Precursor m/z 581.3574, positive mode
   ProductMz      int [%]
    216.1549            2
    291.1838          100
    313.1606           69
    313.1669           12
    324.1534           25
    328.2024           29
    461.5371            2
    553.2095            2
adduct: [2M+H]+
formula: C15H22N4O2
rdbe: 7
instrument: Bruker timsTOF Pro 2
collision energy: 20 eV
ccs: 243.3
